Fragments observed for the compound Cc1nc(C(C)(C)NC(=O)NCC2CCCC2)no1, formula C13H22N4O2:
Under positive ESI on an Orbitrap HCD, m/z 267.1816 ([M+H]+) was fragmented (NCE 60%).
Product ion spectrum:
* 42.034|4.6
* 43.018|14.9
* 43.029|17.2
* 55.054|14.4
* 58.065|100.0
* 83.060|16.7
* 83.085|7.0
* 109.029|3.0
* 125.071|8.2
